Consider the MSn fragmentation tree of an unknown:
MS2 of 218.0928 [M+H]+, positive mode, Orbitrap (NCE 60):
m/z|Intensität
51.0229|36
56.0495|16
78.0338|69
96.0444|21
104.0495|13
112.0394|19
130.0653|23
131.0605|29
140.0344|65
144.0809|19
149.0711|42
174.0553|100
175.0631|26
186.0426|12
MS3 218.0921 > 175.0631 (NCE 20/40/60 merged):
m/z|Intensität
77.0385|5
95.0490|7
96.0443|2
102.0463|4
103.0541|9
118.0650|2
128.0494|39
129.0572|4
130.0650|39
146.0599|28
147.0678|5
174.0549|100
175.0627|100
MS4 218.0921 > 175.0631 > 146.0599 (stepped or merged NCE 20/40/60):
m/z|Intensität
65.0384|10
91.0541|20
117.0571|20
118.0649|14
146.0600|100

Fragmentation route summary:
C11H12N3O2+ -(CH3N2)-> C10H9NO2+ -(CHO)-> C9H8NO+
{"formula": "C11H11N3O2", "smiles": "O=C(O)c1ccc(-n2nc(C)cc2C)nc1"}
